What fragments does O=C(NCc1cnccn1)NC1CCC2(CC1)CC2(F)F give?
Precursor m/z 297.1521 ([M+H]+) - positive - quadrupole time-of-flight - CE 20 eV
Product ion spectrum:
93.0450[0.12] C5H5N2+|110.0718[1.00] C5H8N3+|136.0510[0.07] C6H6N3O+|162.1094[0.03] C8H14F2N+|297.1529[0.02] C14H19F2N4O+
CCS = 172.9
